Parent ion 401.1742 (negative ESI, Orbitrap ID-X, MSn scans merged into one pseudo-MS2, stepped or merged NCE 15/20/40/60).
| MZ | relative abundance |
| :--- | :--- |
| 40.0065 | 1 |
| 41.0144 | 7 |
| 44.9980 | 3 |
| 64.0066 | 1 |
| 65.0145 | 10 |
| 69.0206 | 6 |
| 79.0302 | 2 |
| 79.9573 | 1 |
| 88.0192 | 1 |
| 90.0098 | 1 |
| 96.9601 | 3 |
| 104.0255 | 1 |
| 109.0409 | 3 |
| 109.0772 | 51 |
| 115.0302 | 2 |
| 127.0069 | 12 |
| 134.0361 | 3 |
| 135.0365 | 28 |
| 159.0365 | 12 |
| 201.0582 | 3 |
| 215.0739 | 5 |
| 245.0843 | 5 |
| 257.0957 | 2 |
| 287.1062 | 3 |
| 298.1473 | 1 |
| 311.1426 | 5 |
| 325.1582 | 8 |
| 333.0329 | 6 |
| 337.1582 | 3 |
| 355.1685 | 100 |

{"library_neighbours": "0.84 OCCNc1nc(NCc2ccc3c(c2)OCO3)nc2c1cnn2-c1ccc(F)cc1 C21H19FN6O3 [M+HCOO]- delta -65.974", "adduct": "[M+HCOO]-", "neutral_mass": "356.1761", "candidate_formulas": "C18H21FN6O (-0.3 ppm), C10H23ClF2N10 (-1.1 ppm), C18H29FN2S2 (+1.1 ppm), C21H20N6 (+3.0 ppm), C17H34ClFS2 (-4.1 ppm); 32 CHNOPSFCl formulas within 5 ppm", "formula": "C18H21FN6O", "fragments": "355.1685 C18H20FN6O-, 337.1582 C18H18FN6-, 325.1582 C17H18FN6-, 311.1426 C16H16FN6-, 215.0739 C11H8FN4-", "neutral_losses": "CH2O2 (formic acid from the adduct) to 355.1685", "smiles": "c1(NCCO)nc(NC2CCCC2)nc2c1cnn2-c1ccc(F)cc1"}
